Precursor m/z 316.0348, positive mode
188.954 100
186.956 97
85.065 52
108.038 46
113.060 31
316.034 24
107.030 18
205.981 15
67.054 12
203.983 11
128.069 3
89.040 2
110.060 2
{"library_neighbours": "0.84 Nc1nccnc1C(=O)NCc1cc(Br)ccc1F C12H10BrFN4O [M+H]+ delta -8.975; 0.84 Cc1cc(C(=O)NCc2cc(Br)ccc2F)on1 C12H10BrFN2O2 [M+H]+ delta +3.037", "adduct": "[M+H]+", "formula": "C13H15BrFNO2", "groups": "amide; benzene ring; aryl fluoride; aryl bromide", "smiles": "O=C(NCc1ccc(Br)c(F)c1)C1CCOCC1", "instrument": "Bruker timsTOF Pro 2", "collision_energy": "20/40/60 eV combined", "ccs": "165.0"}
